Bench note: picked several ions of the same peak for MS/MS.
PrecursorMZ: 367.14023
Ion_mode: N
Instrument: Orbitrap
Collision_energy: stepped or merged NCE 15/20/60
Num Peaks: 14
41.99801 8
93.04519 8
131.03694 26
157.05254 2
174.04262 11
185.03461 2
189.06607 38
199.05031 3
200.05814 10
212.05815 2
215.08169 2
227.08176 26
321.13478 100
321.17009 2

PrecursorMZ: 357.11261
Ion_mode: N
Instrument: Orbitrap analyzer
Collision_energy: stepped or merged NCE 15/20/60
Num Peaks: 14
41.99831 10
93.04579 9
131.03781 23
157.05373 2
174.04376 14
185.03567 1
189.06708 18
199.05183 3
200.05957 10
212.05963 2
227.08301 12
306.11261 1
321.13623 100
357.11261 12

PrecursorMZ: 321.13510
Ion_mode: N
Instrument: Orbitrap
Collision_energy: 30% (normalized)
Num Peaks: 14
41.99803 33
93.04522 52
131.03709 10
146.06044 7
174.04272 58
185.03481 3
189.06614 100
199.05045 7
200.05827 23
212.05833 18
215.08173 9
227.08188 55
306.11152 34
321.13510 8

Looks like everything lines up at 322.1420 from 367.14023 as [M+HCOO]-; 322.1432 from 357.11261 as [M+Cl]-; 322.1424 from 321.13510 as [M-H]- neutral.
formula	C18H18N4O2
fragments	from the [M+HCOO]- precursor, 321.13478 C18H17N4O2-; 227.08176 C13H11N2O2-; 200.05814 C11H8N2O2-; 189.06607 C10H9N2O2-; 174.04262 C9H6N2O2-
smiles	C1C(NC(=O)c2cc3ccc(OC)cc3[nH]2)CN1c1ccccn1
